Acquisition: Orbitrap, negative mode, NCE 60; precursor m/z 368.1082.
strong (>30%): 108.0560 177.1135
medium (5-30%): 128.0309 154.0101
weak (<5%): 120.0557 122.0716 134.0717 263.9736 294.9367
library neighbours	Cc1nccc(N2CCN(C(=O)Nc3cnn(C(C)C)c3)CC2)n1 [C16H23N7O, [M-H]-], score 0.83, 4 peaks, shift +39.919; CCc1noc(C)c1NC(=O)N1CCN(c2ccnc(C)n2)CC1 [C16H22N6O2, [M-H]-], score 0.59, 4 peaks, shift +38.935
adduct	[M+Cl]-
candidate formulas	C10H22ClF2N5O3 (+2.6 ppm), C18H23NO3S (-3.2 ppm), C16H17F2N5O (-4.0 ppm); 26 CHNOPSFCl formulas within 5 ppm
formula	C16H17F2N5O
fragments	177.1135 C9H13N4-; 128.0309 C6H4F2N-; 108.0560 C5H6N3-
rdbe	10
smiles	Cc1ccc(N2CCN(C(=O)Nc3cc(F)cc(F)c3)CC2)nn1
